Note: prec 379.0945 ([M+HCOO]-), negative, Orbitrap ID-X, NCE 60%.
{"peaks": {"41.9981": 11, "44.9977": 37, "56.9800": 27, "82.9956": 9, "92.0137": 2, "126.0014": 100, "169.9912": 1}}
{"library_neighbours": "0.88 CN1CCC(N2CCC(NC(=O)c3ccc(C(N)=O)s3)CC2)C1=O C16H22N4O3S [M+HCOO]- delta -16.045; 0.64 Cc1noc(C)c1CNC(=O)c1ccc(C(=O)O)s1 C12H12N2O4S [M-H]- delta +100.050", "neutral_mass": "334.0963", "candidate_formulas": "C14H17F3N2O2S (0.0 ppm), C22H13F3 (-1.9 ppm), C11H24ClFN2O2S2 (+3.4 ppm), C10H21Cl2FN4O3 (-3.5 ppm); 44 CHNOPSFCl formulas within 5 ppm", "formula": "C14H17F3N2O2S", "precursor_ion": "C15H18F3N2O4S-", "groups": "amide, thiophene, trifluoromethyl", "smiles": "NC(=O)c1ccc(C(=O)NCC2CCC(C(F)(F)F)CC2)s1"}
